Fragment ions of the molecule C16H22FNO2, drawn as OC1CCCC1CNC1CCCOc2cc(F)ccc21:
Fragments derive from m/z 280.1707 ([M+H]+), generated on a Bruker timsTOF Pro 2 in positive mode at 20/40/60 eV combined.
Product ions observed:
strong (>30%): 109.045 165.072
medium (5-30%): 116.107 125.040 137.077
weak (<5%): 97.045 98.096 150.048
